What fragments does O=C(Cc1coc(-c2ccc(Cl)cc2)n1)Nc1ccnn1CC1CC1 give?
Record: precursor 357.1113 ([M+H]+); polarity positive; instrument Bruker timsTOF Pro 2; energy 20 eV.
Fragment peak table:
high [>30%]	164.083, 303.065, 357.111
mid [5-30%]	84.056, 138.103, 220.017, 285.054
Collision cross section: 182.7
